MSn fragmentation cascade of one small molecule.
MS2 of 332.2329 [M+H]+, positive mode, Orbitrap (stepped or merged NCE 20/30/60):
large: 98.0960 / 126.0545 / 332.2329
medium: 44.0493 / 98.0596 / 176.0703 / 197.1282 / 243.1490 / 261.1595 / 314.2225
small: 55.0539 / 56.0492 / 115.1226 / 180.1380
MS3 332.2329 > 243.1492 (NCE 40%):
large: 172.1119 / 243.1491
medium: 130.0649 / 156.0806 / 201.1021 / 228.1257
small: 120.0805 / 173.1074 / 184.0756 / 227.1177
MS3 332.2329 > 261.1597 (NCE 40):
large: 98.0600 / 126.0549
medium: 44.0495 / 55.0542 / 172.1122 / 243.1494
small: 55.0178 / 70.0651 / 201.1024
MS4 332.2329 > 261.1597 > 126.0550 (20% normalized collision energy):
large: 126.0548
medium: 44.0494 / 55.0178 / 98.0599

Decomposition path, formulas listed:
C19H30N3O2+ -(C4H11NO)-> C15H19N2O+
C19H30N3O2+ -(C4H9N)-> C15H21N2O2+ -(C9H13N)-> C6H8NO2+
Candidate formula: C19H29N3O2. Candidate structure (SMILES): CC(C)c1ccc(NC(=O)CCC(=O)NCCN2CCCC2)cc1.
